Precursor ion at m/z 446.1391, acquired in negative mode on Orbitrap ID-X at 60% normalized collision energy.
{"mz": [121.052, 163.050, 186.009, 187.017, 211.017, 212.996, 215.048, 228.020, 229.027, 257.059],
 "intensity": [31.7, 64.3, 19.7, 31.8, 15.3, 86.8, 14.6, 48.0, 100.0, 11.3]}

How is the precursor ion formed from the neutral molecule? [M+HCOO]-. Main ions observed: 211.017 C8H7N2O3S-. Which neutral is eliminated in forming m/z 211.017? C13H17NO3. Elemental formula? C20H23N3O4S. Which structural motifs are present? amide; sulfonamide; benzene ring; indole. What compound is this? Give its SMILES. CCOc1ccc(NC(C)=O)cc1S(=O)(=O)NCCc1c[nH]c2ccccc12.
